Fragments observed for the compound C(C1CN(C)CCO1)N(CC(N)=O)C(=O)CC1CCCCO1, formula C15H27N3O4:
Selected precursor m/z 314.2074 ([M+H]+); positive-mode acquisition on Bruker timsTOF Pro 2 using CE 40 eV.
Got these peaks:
112.0760:100[C6H10NO+] 100.0761:90[C5H10NO+] 85.0649:90[C5H9O+] 188.1404:37[C8H18N3O2+] 114.0919:34[C6H12NO+] 143.1180:22[C7H15N2O+] 269.1853:18[C14H25N2O3+] 81.0702:7[C6H9+] 67.0544:6[C5H7+] 102.0911:6[C5H12NO+] 185.1304:6[C9H17N2O2+] 113.0713:6[C5H9N2O+] 88.0756:5[C4H10NO+] 100.0399:4[C4H6NO2+] 84.0805:3[C5H10N+] 72.0810:2[C4H10N+] 87.0569:2[C3H7N2O+] 72.0442:2[C3H6NO+]
